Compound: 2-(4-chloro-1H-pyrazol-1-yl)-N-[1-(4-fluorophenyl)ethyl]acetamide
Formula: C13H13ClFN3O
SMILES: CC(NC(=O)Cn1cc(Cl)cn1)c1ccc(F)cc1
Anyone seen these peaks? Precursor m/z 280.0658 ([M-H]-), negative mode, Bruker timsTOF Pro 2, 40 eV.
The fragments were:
W (<5%): 115.007 [C4H4ClN2-]. M (5-30%): 149.028, 95.030 [C6H4F-], 87.997. S (>30%): 100.992.
CCS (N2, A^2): 163.9
